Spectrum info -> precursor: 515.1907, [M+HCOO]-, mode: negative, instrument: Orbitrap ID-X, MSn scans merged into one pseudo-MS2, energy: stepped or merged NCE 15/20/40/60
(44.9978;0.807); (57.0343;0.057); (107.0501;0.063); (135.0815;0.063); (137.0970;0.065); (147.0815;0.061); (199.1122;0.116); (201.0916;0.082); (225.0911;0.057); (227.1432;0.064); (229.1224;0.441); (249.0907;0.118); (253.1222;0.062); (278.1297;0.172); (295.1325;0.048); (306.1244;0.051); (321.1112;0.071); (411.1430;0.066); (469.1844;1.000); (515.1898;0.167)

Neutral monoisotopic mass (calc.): 470.1941. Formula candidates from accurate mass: C26H30O8 (-3.3 ppm), C22H35ClN4OS2 (-3.4 ppm), C25H37Cl2O2P (+3.6 ppm), C24H31N4O2PS (+4.2 ppm); 129 CHNOPSFCl formulas within 5 ppm. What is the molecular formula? C26H30O8. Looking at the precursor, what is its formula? C27H31O10-. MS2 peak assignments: 469.1844 C26H29O8-, 321.1112 C20H17O4-, 278.1297 C19H18O2-, 249.0907 C17H13O2-, 229.1224 C15H17O2-, 201.0916 C13H13O2-, 199.1122 C14H15O-, 44.9978 CHO2-. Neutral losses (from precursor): CH2O2 (formic acid from the adduct) to 469.1844. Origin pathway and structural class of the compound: Terpenoids / Triterpenoids / Limonoids. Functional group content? lactone; ketone; furan; epoxide. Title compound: Limonin. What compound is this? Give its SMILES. CC1(C)OC2CC(=O)OCC23C1CC(=O)C1(C)C3CCC2(C)C(c3ccoc3)OC(=O)C3OC321. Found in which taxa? Citrus reticulata, Citrus medica, Citrus deliciosa, Citrus japonica, among others.
